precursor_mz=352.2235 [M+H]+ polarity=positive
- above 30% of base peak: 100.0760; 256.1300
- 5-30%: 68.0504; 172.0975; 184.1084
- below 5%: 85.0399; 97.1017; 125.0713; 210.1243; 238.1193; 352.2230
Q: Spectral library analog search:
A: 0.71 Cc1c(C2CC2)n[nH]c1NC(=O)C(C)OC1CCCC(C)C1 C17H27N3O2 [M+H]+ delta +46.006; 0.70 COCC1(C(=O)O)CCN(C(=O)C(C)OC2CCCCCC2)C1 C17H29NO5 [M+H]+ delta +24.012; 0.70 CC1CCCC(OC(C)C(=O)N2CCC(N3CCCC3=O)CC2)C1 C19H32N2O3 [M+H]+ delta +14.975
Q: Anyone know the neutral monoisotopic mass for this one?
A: 351.2158
Q: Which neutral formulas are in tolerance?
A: C18H29N3O4 (+1.2 ppm), C17H34ClNO4 (-4.0 ppm), C14H25N9O2 (+8.8 ppm), C13H27F2N7O2 (-9.1 ppm); 25 CHNOPSFCl formulas within 10 ppm
Q: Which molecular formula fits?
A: C18H29N3O4
Q: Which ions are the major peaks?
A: 256.1300 C11H18N3O4+; 184.1084 C8H14N3O2+; 100.0760 C5H10NO+
Q: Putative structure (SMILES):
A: COC1CC(c2nnc(C)o2)N(C(=O)C(C)OC2CCCC(C)C2)C1
Q: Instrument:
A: Bruker timsTOF Pro 2
Q: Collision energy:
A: 20/40/60 eV combined
Q: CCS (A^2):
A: 181.4
